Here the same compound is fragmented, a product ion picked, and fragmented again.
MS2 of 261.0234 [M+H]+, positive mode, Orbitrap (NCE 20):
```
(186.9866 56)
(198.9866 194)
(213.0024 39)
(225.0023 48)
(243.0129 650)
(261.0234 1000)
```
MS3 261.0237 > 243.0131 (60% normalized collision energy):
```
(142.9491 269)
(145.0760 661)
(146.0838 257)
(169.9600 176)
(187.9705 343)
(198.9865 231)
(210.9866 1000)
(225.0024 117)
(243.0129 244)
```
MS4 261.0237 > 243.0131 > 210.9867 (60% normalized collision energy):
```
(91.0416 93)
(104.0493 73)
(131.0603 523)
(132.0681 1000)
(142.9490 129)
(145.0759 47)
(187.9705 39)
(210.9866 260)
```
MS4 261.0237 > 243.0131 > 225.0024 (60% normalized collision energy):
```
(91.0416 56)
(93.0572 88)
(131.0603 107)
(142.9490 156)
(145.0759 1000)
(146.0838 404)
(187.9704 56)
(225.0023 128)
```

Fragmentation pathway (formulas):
C9H14BrN2O2+ -(H2O)-> C9H12BrN2O+ -(CH4O)-> C8H8BrN2+
C9H14BrN2O2+ -(H2O)-> C9H12BrN2O+ -(H2O)-> C9H10BrN2+
Question: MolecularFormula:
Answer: C9H13BrN2O2
Question: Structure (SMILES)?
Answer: Cc1nc(NC(CO)CO)ccc1Br
Question: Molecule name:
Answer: 2-[(5-bromo-6-methylpyridin-2-yl)amino]propane-1,3-diol
